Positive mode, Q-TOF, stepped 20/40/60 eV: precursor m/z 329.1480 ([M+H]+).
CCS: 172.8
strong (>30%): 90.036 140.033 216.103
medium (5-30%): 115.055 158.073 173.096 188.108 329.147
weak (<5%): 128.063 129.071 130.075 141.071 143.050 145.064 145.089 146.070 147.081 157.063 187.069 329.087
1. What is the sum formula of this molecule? C16H19F3N2O2
2. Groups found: methoxy, urea, benzene ring, trifluoromethyl
3. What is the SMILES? COc1ccc2c(c1)C1(CC1)CN(C(=O)N(C)CC(F)(F)F)C2
